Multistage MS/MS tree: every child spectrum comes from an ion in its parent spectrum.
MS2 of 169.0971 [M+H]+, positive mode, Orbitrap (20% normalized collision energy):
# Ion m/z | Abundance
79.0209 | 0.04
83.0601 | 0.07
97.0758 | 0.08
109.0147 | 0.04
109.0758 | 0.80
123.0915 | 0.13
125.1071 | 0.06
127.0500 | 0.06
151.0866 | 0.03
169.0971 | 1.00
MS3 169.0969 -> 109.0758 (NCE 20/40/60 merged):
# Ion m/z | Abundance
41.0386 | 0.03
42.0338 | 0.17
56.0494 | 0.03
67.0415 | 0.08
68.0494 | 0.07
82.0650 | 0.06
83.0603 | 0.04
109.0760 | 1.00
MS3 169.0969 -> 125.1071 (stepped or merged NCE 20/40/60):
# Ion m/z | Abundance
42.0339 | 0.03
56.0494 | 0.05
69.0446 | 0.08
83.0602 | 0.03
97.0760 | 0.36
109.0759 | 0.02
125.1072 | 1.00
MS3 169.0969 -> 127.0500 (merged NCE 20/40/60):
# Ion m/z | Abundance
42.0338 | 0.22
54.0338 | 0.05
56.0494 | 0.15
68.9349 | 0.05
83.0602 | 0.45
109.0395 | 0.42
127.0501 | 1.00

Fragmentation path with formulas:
C8H13N2O2+ -(C2H4O2)-> C6H9N2+
C8H13N2O2+ -(CO2)-> C7H13N2+
C8H13N2O2+ -(C3H6)-> C5H7N2O2+
1. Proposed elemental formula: C8H12N2O2
2. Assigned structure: CC(CC(=O)O)c1cnn(C)c1
